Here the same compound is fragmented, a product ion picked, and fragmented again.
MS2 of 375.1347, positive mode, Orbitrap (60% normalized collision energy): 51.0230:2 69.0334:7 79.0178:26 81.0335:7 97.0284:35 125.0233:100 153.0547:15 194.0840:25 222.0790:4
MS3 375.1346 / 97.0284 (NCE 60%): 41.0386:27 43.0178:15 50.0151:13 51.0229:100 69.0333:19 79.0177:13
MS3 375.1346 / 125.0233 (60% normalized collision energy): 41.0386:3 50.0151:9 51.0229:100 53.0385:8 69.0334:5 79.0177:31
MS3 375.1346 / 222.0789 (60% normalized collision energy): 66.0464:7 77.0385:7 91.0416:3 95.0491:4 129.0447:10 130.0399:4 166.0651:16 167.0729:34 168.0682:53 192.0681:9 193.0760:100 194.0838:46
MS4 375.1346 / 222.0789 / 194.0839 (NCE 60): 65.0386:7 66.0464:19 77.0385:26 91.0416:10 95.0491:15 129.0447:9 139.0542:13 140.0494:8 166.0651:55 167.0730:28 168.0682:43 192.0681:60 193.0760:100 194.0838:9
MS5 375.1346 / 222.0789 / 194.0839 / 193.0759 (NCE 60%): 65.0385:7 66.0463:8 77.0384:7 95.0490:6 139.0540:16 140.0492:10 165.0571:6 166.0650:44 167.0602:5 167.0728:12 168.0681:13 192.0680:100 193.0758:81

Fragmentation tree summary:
C22H19N2O4+, minus C17H14N2O2 gives C5H5O2+
C22H19N2O4+, minus C16H14N2O gives C6H5O3+
C22H19N2O4+, minus C8H9O3 gives C14H10N2O+, minus CO gives C13H10N2+, minus H gives C13H9N2+
- Which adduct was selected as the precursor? [M+H]+
- Provide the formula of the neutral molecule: C22H18N2O4
- 2D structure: CCOC(=O)c1ccc(COc2ccc(-c3cnc4ccccc4n3)cc2)o1
